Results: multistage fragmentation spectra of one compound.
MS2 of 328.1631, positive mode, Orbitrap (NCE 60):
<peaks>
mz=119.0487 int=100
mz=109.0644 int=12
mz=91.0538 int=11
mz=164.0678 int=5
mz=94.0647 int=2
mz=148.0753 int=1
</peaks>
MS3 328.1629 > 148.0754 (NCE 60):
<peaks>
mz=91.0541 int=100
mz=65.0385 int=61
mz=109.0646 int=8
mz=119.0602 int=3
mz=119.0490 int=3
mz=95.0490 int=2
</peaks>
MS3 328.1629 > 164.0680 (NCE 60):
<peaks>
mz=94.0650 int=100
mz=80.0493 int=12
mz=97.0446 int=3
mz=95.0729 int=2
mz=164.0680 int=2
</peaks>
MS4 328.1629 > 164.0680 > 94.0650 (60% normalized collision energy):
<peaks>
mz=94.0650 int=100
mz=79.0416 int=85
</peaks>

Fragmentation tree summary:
C16H21F3N3O+ -(C7H11F3N2)-> C9H10NO+
C16H21F3N3O+ -(C9H12N2O)-> C7H9F3N+ -(CHF3)-> C6H8N+
1. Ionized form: [M+H]+
2. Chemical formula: C16H20F3N3O
3. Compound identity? rac-4-(2-aminoethyl)-N-{[(1R,5S)-5-(trifluoromethyl)-3-azabicyclo[3.1.0]hexan-1-yl]methyl}benzamide
4. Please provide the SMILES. c1(CCN)ccc(C(=O)NCC23CNCC2(C(F)(F)F)C3)cc1
